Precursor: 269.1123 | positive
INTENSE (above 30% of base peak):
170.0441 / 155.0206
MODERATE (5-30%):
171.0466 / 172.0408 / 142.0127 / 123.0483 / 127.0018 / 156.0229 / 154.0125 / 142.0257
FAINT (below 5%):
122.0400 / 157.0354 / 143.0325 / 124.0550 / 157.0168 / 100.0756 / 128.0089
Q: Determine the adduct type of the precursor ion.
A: [M+H]+
Q: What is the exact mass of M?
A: 268.1046
Q: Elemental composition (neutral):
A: C13H17FN2OS
Q: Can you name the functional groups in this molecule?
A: amide; aniline nitrogen; thioether; benzene ring; aryl fluoride
Q: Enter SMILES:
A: CSc1ccc(NCC(=O)NCC2CC2)cc1F
Q: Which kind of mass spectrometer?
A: Bruker timsTOF Pro 2
Q: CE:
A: 40 eV
Q: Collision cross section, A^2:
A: 167.3
